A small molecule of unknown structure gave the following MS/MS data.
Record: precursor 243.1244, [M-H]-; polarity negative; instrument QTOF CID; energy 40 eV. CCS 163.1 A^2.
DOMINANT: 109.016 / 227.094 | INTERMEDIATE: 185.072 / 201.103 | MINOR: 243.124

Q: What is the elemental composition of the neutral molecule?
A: C13H16N4O
Q: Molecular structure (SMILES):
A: CC(C)(C)c1ccc(C(=O)Nc2nnc[nH]2)cc1
